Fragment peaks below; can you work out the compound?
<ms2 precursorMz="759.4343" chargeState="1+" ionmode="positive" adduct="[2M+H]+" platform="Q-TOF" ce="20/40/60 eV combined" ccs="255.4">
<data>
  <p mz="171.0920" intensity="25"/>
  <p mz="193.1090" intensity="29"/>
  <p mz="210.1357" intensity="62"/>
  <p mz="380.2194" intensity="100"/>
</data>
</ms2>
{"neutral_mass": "379.2121", "formula": "C20H25N7O", "rdbe": "12", "groups": "urea; benzene ring; piperidine; pyrazole", "smiles": "CC(NC(=O)N1CCC(c2nncn2C)CC1)c1ccc(-n2cccn2)cc1"}
